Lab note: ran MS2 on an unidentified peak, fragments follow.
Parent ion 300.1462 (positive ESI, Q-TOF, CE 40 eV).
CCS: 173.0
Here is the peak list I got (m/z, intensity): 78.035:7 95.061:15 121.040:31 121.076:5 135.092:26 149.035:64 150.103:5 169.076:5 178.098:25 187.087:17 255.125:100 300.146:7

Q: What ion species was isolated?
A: [M+H]+
Q: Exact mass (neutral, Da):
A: 299.1382
Q: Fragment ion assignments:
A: 255.125 C14H15N4O+; 187.087 C11H11N2O+; 178.098 C9H12N3O+; 149.035 C7H5N2O2+; 135.092 C8H11N2+; 121.040 C6H5N2O+; 95.061 C5H7N2+; 78.035 C5H4N+
Q: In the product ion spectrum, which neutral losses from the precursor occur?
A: CH3NO (formamide (or NH3 + CO)) to 255.125
Q: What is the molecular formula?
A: C15H17N5O2
Q: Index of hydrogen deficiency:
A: 10
Q: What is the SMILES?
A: NC(=O)c1ccc(C(=O)N2CCCC(c3ncc[nH]3)C2)cn1
Q: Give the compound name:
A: 5-[3-(1H-imidazol-2-yl)piperidine-1-carbonyl]pyridine-2-carboxamide
